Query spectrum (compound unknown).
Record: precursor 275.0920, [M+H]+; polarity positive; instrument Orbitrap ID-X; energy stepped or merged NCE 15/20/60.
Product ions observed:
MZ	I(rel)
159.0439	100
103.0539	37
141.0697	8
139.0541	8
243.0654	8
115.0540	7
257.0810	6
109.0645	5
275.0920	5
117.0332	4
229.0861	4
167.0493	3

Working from [M+H]+: M = 275.0920 - 1.0073 = 274.0847 Da.
Against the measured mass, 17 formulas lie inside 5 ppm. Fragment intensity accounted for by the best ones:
C8H14N6O3S -0.3 ppm, 95%
C7H16ClFN4O4 +1.1 ppm, 83%
C15H14O5 +2.2 ppm, 100%
C7H18N2O7S +4.6 ppm, 71%
Only C15H14O5 explains m/z 115.0540, assigning it to C9H7+; C8H14N6O3S does not.
On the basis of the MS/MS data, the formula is C15H14O5 (+2.2 ppm; 9 rings and double bonds).
Top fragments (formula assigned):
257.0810 C15H13O4+, loss of water (H2O)
243.0654 C14H11O4+, loss of methanol (CH4O)
159.0439 C10H7O2+, loss of C5H8O3
141.0697 C11H9+, loss of C4H6O5
139.0541 C11H7+, loss of C4H8O5
115.0540 C9H7+, loss of C6H8O5
103.0539 C8H7+, loss of C7H8O5
Which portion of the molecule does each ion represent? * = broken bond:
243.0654 *C1=CC(=O)OC(C=Cc2ccc3c(c2)OCO3)C1
159.0439 *C(*)C=Cc1ccc2c(c1)OCO2
It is Methysticin, C15H14O5; SMILES string COC1=CC(=O)OC(C=Cc2ccc3c(c2)OCO3)C1.
Positional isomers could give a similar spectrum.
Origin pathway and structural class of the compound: Shikimates and Phenylpropanoids / Styrylpyrones / Kavalactones and derivatives
Source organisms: Piper methysticum, Piper majusculum, Piper peltatum, Piper longum and 2 more
